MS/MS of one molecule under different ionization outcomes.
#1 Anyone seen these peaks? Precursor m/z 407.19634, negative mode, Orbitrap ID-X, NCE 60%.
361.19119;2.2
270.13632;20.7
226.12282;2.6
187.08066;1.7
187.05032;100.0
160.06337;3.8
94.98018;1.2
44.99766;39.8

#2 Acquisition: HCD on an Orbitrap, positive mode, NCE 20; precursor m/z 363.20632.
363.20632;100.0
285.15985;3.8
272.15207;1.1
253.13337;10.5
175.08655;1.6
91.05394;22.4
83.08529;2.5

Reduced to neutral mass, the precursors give 362.1981 from 407.19634 as [M+HCOO]-; 362.1990 from 363.20632 as [M+H]+.
Formula: C23H26N2O2
Fragments: from the [M+HCOO]- precursor, 270.13632 C16H18N2O2-; 187.05032 C10H7N2O2-; 160.06337 C9H8N2O-
Smiles: O=C(Nc1ccc2c(c1)CCC(=O)N2Cc1ccccc1)C1CCCCC1
